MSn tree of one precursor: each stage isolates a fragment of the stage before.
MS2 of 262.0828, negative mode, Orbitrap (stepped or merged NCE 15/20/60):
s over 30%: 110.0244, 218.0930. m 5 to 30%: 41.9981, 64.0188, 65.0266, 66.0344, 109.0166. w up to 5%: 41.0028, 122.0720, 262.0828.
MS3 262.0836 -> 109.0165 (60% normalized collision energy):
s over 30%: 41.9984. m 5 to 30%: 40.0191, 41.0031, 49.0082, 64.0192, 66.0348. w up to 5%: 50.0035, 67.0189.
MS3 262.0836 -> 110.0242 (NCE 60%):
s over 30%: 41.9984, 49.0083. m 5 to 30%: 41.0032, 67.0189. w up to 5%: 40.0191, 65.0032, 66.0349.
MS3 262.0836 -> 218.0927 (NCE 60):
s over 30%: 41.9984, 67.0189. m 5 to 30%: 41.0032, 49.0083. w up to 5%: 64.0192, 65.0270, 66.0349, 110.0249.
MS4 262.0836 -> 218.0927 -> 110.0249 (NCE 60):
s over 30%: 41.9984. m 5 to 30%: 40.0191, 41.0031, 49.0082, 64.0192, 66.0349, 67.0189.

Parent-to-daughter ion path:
C12H12N3O4- -(C7H9N2O2)-> C5H3NO2-
C12H12N3O4- -(C7H8N2O2)-> C5H4NO2-
C12H12N3O4- -(CO2)-> C11H12N3O2- -(C6H8N2)-> C5H4NO2-
Identify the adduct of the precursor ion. [M-H]-. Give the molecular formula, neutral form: C12H13N3O4. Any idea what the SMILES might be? Cc1c(CNC(=O)c2ccc(C(=O)O)o2)cnn1C.
